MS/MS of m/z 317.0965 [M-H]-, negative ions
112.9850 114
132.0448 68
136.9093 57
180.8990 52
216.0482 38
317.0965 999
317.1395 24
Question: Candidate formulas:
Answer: C16H18N2O3S (-0.1 ppm), C12H22F3O2PS (+2.4 ppm), C16H16ClFN4 (-3.1 ppm), C10H19N6O2PS (+3.1 ppm); 33 CHNOPSFCl formulas within 5 ppm
Question: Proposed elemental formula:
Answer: C16H18N2O3S
Question: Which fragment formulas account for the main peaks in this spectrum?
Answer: 216.0482 C12H10NOS-; 132.0448 C8H6NO-
Question: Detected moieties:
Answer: amide; methoxy; benzene ring; thiophene
Question: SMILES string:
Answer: COCCNC(=O)Cc1ccc(NC(=O)c2ccsc2)cc1
Question: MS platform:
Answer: Orbitrap ID-X
Question: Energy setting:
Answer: NCE 20
